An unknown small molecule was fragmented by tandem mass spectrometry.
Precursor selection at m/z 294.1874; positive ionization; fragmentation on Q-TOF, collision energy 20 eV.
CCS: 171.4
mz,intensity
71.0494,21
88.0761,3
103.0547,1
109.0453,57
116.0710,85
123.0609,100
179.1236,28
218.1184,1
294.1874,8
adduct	[M+H]+
formula	C17H24FNO2
smiles	c1(C(CC(C)(C)C)NC(=O)C2CCCO2)ccc(F)cc1
